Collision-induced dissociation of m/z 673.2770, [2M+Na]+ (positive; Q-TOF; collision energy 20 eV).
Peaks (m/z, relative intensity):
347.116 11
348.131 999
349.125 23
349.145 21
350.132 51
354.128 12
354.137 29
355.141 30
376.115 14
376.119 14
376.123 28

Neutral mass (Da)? 325.1426. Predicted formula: C18H19N3O3. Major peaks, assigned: 348.131 C18H19N3NaO3+.
